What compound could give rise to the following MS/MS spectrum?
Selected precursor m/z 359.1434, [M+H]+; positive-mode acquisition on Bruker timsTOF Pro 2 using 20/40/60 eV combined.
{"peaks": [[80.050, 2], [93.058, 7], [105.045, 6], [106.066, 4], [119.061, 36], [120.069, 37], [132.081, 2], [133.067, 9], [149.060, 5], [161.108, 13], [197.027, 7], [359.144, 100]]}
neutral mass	358.1351
formula	C19H22N2O3S
rdbe	10
smiles	CC1CC(c2cccnc2)N(S(=O)(=O)c2ccc3c(c2)CC(C)O3)C1
